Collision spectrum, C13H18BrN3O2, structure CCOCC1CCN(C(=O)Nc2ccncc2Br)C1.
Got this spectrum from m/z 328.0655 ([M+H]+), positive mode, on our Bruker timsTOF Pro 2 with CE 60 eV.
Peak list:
minor (≤ 5 %): m/z 95.0371 [C5H5NO+]
moderate (5–30 %): m/z 119.0249 [C6H3N2O+] / 92.0373 [C5H4N2+] / 173.9555 / 84.0814 [C5H10N+] / 94.0293 [C5H4NO+]
major (> 30 %): m/z 198.9513 [C6H4BrN2O+] / 120.0324 [C6H4N2O+]
CCS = 170.2
